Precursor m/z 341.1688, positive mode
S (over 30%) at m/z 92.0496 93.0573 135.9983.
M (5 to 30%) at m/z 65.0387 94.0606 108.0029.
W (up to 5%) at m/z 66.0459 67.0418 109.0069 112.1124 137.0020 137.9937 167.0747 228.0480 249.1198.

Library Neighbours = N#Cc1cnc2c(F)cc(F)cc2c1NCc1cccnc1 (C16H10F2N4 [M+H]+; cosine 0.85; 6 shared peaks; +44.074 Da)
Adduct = [M+H]+
Candidate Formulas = C12H26ClFN6S (+0.9 ppm), C20H24N2OS (+1.7 ppm), C22H25ClO (+6.3 ppm), C13H21FN8S (+6.3 ppm), C14H29ClN2O3S (+8.2 ppm); 45 CHNOPSFCl formulas within 10 ppm
Formula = C20H24N2OS
Smiles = CC1CCCN(C(=O)c2ccc(SCc3cccnc3)cc2)CC1
Instrument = Bruker timsTOF Pro 2
Collision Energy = 60 eV
Ccs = 179.1
